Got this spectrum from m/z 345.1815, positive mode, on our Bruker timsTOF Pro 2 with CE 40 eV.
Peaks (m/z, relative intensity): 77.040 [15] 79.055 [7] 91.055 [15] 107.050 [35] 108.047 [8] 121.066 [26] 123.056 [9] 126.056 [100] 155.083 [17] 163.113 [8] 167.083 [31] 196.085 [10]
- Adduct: [M+H]+
- Identify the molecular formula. C19H24N2O4
- 2D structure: CCC(C)c1ccccc1OCC(=O)N1CC(c2cc(CO)on2)C1
